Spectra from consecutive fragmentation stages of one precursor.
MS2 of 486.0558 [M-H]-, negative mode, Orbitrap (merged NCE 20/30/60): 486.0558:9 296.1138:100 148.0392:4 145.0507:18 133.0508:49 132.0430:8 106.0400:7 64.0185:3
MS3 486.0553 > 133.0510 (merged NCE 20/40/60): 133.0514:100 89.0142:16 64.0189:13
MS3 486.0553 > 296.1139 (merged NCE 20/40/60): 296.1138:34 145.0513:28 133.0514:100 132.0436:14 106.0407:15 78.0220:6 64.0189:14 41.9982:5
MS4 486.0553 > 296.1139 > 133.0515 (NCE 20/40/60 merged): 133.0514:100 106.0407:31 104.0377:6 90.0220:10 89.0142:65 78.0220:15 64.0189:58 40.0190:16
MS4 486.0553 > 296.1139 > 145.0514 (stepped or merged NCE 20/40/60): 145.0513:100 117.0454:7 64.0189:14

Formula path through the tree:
C22H18Cl2N5O2S- -(C16H13Cl2NO2S)-> C6H5N4-
C22H18Cl2N5O2S- -(C7H4Cl2S)-> C15H14N5O2- -(C9H9NO2)-> C6H5N4-
C22H18Cl2N5O2S- -(C7H4Cl2S)-> C15H14N5O2- -(C8H9NO2)-> C7H5N4-
1. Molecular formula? C22H19Cl2N5O2S
2. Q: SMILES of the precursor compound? COc1ccc(C(=O)NCCc2nnc3ccc(SCc4ccc(Cl)cc4Cl)nn23)cc1
